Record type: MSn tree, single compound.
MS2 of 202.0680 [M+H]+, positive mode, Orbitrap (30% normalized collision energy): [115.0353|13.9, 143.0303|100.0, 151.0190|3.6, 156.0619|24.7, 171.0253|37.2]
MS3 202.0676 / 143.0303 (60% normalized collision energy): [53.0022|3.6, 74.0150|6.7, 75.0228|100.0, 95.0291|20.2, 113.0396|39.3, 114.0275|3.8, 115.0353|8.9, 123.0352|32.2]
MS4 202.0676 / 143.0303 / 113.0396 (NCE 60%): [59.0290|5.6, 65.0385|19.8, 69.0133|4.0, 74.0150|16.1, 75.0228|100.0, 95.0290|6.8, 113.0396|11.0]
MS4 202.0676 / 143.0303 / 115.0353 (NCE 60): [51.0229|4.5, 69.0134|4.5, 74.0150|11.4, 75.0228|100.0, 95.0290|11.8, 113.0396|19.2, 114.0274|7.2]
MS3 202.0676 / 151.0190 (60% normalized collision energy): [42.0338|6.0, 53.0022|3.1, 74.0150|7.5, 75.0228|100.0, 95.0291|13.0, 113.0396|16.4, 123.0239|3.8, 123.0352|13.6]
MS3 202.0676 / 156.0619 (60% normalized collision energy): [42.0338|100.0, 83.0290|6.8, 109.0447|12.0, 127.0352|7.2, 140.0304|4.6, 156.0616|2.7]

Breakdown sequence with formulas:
C9H10F2NO2+, minus C2H5NO gives C7H5F2O+, minus CO gives C6H5F2+
C9H10F2NO2+, minus CH6FN gives C8H4FO2+
C9H10F2NO2+, minus CH2O2 gives C8H8F2N+
{"formula": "C9H9F2NO2", "name": "2-(2,4-difluorophenyl)-2-(methylamino)acetic acid", "smiles": "CNC(C(=O)O)c1ccc(F)cc1F"}
